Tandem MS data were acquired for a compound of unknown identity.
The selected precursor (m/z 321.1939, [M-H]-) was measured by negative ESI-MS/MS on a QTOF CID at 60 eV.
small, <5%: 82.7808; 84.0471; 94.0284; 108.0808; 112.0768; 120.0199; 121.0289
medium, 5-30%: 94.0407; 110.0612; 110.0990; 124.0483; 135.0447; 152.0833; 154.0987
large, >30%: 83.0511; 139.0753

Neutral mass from [M-H]-: 321.1939 + 1.0073 = 322.2012 Da.
Q: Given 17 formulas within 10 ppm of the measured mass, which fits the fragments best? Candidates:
C9H26N10OS 0.0 ppm, 98%
C16H26N4O3 +2.1 ppm, 96%
C11H24F2N8O -9.1 ppm, 98%
C14H25F3N4O +9.7 ppm, 96%
Candidate C16H26N4O3 preferred (+2.1 ppm, RDBE 6); candidates such as C9H26N10OS achieve the same coverage only with more heteroatom kinds.
Annotated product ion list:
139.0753 C8H11O2-, loss of C8H14N4O
110.0990 C7H12N-, loss of C9H13N3O3
110.0612 C6H8NO-, loss of C10H17N3O2
94.0407 C4H4N3-, loss of C12H21NO3
83.0511 C5H7O-, loss of C11H18N4O2
Assigned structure COCCc1cc(NC(=O)N2CCOCC3(CCC3)C2)n(C)n1; molecular formula C16H26N4O3.
